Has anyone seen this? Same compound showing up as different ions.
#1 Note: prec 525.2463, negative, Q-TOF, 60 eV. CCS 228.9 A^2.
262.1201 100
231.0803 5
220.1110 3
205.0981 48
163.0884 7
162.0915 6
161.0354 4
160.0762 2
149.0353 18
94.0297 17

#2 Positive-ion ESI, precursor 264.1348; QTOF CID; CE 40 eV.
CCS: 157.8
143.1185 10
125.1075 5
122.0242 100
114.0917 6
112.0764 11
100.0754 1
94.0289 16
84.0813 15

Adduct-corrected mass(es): 263.1268 from 525.2463 as [2M-H]-; 263.1275 from 264.1348 as [M+H]+.
FORMULA: C13H17N3O3
FRAGMENTS: from the [M+H]+ precursor, 143.1185 C7H15N2O+, 122.0242 C6H4NO2+, 112.0764 C6H10NO+, 94.0289 C5H4NO+, 84.0813 C5H10N+
SMILES: c1cc(C(=O)N2CCCC(C(=O)NC)C2)cnc1O
